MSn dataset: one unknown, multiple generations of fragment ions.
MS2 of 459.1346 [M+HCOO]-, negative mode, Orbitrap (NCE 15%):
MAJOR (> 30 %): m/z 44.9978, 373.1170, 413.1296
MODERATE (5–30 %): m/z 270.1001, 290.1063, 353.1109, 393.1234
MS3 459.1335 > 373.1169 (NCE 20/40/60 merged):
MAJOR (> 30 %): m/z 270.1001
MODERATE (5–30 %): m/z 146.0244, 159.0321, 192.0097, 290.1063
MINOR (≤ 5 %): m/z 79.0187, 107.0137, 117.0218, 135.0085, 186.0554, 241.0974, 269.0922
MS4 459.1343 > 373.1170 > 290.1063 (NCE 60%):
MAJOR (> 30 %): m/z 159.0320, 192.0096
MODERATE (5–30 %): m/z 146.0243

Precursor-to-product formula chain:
C18H21F6N2O5- -(CH4F2O2)-> C17H17F4N2O3- -(C2H2F3)-> C15H15FN2O3-
- Based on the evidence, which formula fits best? C17H20F6N2O3
- Predicted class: Benzene and substituted derivatives / Benzoic acids and derivatives
- Structure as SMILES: O=C(NCC1CCCCN1)c1cc(OCC(F)(F)F)ccc1OCC(F)(F)F
- Compound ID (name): flecainide
